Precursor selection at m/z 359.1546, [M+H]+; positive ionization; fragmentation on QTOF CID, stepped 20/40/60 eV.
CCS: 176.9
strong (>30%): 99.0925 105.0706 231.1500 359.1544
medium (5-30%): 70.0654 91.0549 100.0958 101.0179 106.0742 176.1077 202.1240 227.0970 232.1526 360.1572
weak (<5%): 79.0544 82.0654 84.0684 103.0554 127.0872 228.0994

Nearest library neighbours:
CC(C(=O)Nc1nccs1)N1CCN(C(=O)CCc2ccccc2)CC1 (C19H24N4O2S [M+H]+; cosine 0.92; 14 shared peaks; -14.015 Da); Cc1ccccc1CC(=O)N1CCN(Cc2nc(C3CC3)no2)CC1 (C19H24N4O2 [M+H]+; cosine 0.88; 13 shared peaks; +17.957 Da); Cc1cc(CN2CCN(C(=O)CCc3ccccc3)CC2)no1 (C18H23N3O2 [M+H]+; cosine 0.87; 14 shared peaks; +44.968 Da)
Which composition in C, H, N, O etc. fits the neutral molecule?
C18H22N4O2S
Neutral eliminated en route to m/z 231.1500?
C4H4N2OS
Identify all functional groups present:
amide, tertiary amine, benzene ring, piperazine, thiazole
Identify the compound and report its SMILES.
O=C(CN1CCN(C(=O)CCc2ccccc2)CC1)Nc1nccs1
